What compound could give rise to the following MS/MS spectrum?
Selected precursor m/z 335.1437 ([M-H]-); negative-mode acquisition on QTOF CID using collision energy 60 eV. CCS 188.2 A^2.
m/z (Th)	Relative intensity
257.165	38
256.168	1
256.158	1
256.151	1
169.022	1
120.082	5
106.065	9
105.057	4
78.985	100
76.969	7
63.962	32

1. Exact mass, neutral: 336.1508
2. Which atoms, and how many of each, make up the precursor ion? C17H23N2O3S-
3. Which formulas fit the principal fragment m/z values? 257.165 C16H21N2O-, 106.065 C7H8N-, 78.985 CH3O2S-, 76.969 CHO2S-, 63.962 O2S-
4. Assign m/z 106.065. C7H8N-
5. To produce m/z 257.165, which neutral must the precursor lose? CH2O2S
6. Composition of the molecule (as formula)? C17H24N2O3S
7. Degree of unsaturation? 7
8. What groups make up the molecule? amide; aniline nitrogen; sulfonamide; benzene ring
9. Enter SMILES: Cc1ccc(C(=O)NCC2CC3CCC2C3)cc1NS(C)(=O)=O
10. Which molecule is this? N-({bicyclo[2.2.1]heptan-2-yl}methyl)-3-methanesulfonamido-4-methylbenzamide
